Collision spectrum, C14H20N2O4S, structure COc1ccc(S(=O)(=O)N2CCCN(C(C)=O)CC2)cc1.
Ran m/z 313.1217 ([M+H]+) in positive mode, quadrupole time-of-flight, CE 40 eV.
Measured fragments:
{77.039, 39} C6H5+|{92.026, 20} C6H4O+|{99.092, 48} C5H11N2+|{107.050, 80} C7H7O+|{123.045, 48}|{163.055, 22}|{171.012, 100} C7H7O3S+|{271.113, 65} C12H19N2O3S+
